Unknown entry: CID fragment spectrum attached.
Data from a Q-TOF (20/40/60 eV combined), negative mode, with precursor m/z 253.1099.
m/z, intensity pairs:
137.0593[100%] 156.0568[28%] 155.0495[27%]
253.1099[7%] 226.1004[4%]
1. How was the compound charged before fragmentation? [M-H]-
2. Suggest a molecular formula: C14H14N4O
3. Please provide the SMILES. N#Cc1ccc(CNc2nnc(CC3CC3)o2)cc1
